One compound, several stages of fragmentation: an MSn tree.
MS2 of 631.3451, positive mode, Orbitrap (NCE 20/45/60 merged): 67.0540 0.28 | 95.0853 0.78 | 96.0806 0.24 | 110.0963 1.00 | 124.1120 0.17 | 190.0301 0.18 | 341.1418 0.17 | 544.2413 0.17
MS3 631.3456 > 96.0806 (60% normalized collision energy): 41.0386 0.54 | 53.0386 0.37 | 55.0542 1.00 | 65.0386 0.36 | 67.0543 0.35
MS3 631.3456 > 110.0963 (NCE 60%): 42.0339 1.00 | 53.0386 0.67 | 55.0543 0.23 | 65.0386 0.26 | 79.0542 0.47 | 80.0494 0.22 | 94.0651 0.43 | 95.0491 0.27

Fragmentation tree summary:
C32H48FN6O4S+ -(C26H38FN5O4S)-> C6H10N+
C32H48FN6O4S+ -(C25H36FN5O4S)-> C7H12N+
Adduct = [M+H]+
Formula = C32H47FN6O4S
Smiles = CCN(C(=O)c1cc(F)ccc1Oc1cncnc1N1CC2(CCN(CC3CCC(NS(=O)(=O)CC)CC3)CC2)C1)C(C)C
